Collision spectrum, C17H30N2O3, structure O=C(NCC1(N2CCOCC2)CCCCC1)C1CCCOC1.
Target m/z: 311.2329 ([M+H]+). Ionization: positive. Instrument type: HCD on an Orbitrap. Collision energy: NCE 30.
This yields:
big peaks (above 30% of base peak): 224.1644 [C13H22NO2+], 130.0859 [C6H12NO2+]. mid-size peaks (5-30%): 88.0753 [C4H10NO+], 311.2324 [C17H31N2O3+], 112.1116 [C7H14N+], 95.0850 [C7H11+].
